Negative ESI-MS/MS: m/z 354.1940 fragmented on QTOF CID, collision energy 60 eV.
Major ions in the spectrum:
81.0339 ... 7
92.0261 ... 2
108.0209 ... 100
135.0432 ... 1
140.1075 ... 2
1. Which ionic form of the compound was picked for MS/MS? [M-H]-
2. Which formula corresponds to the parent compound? C19H25N5O2
3. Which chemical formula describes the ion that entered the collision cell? C19H24N5O2-
4. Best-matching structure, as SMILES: c1c(NC(=O)C2CC(=O)N(C(CC)CC)C2)cnn1Cc1ccccn1
